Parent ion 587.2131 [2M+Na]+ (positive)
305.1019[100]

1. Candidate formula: C15H14N4O2
2. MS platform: Bruker timsTOF Pro 2
3. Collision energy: 20 eV
4. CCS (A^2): 227.5
